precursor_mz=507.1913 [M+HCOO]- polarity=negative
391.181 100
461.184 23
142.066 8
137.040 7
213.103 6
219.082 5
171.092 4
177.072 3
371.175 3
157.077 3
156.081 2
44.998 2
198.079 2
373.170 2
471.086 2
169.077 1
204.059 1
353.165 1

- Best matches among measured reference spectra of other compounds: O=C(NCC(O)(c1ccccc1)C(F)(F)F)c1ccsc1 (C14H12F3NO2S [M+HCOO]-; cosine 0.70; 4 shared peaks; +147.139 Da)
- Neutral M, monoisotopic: 462.1930
- Possible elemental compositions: C25H26F4N2O2 (+0.1 ppm), C24H27N6O2P (-0.5 ppm), C19H31FN4O6S (-3.8 ppm); 115 CHNOPSFCl formulas within 5 ppm
- Deduce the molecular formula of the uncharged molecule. C25H26F4N2O2
- Major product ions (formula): 461.184 C25H25F4N2O2-, 391.181 C22H23F4N2-, 142.066 C10H8N-
- What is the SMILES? Cc1ccc2c(NCC(O)(CC(C)(C)c3cc(F)cc4c3OCC4)C(F)(F)F)cccc2n1
- Name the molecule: Mapracorat
- Instrument: Orbitrap ID-X, MSn scans merged into one pseudo-MS2
- Collision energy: NCE 15/20/40/60 merged
